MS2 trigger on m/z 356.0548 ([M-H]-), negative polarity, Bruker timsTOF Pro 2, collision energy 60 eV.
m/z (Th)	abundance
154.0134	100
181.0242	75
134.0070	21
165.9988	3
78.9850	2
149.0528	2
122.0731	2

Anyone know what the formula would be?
C14H16FN3O3S2
What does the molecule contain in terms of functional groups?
urea, benzene ring, thiazole, aryl fluoride
What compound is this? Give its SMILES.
Cc1cc2sc(NC(=O)NC3(C)CCS(=O)(=O)C3)nc2cc1F
